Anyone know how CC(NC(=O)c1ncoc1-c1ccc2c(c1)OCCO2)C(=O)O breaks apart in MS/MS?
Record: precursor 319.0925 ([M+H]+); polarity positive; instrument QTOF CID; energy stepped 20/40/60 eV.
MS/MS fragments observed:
MINOR, below 5%	91.0546 [C7H7+] 102.0345 146.0606 [C9H8NO+] 159.0318 [C9H5NO2+] 175.0397 319.0932 [C15H15N2O6+]
MODERATE, 5-30%	107.0132 [C6H3O2+] 135.0447 [C8H7O2+] 148.0417 [C8H6NO2+] 202.0504 [C11H8NO3+] 273.0868 [C14H13N2O4+]
MAJOR, above 30% of base peak	147.0446 163.0396 174.0554 [C10H8NO2+] 230.0454 [C12H8NO4+]
Ion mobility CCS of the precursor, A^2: 168.3
